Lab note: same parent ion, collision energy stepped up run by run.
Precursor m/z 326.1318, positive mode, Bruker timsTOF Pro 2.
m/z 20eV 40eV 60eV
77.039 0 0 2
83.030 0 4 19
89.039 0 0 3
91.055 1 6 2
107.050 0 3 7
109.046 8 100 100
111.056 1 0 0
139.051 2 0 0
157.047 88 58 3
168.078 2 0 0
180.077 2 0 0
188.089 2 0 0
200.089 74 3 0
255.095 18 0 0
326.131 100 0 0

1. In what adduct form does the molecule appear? [M+H]+
2. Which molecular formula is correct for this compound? C15H17F2N3O3
3. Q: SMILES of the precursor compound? Cc1cc(NC(=O)CN(C)Cc2ccccc2OC(F)F)no1
